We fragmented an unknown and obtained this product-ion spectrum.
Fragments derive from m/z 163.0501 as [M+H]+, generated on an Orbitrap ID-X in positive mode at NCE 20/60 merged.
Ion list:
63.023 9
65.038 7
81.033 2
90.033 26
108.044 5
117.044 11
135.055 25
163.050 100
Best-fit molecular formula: C8H6N2O2
Identify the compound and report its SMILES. n1ccn2cccc(C(=O)O)c12
